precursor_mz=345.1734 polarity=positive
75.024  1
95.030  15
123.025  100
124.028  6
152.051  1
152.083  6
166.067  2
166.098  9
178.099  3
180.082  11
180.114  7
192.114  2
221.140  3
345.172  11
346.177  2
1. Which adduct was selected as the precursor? [M+H]+
2. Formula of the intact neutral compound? C18H21FN4O2
3. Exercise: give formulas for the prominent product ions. 180.082 C10H11FNO+, 123.025 C7H4FO+, 95.030 C6H4F+
4. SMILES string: COc1cc(C)nc(N2CCCN(C(=O)c3cccc(F)c3)CC2)n1
5. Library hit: 1-(3-fluorobenzoyl)-4-(4-methoxy-6-methylpyrimidin-2-yl)-1,4-diazepane
6. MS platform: Bruker timsTOF Pro 2
7. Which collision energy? 40 eV
8. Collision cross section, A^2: 173.1
